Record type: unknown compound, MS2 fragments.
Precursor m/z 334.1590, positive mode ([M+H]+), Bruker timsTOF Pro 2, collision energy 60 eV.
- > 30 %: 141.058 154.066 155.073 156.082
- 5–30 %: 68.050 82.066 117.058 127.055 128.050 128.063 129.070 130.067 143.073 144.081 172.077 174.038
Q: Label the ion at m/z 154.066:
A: C11H8N+
Q: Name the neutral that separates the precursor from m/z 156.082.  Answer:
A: C6H14N2O2S
Q: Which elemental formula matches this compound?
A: C17H23N3O2S
Q: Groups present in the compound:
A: secondary amine, sulfonamide, benzene ring, pyridine, pyrrolidine
Q: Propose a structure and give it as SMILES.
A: CNCC1CCN(S(=O)(=O)c2c(C)cc(C)c3cccnc23)C1
Q: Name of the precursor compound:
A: ({1-[(5,7-dimethylquinolin-8-yl)sulfonyl]pyrrolidin-3-yl}methyl)(methyl)amine
